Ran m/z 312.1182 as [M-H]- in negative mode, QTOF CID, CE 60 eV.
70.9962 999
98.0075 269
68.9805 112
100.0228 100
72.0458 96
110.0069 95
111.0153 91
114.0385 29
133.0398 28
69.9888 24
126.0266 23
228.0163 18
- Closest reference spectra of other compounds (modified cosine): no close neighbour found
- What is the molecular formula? C17H19N3OS
- Assigned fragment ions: 100.0228 C4H6NS-; 98.0075 C4H4NS-; 68.9805 C3HS-
- Proposed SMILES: Cc1ncsc1CN(C)C(=O)CCc1c[nH]c2ccccc12
